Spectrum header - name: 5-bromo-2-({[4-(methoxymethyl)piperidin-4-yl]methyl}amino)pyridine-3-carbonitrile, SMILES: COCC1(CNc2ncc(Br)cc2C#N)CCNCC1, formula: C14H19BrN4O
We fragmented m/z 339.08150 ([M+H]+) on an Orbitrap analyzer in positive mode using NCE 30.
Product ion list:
Low [up to 5%]: m/z 98.09641,339.08161
Mid [5 to 30%]: m/z 110.09639,209.96647
High [over 30%]: m/z 142.12264,307.05563
